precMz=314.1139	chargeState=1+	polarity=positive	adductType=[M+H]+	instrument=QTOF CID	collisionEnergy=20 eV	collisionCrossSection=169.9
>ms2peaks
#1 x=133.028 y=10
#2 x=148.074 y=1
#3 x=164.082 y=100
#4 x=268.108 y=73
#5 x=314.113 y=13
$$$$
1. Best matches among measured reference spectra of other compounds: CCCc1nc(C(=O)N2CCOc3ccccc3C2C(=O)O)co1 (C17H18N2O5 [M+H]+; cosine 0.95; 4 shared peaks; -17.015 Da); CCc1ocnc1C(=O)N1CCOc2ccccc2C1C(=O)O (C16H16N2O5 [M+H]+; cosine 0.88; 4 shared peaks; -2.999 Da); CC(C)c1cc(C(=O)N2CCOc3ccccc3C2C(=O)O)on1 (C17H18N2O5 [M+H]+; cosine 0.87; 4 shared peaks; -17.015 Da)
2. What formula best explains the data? C16H15N3O4
3. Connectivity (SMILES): Cc1cc(C(=O)N2CCOc3ccccc3C2C(=O)O)ncn1
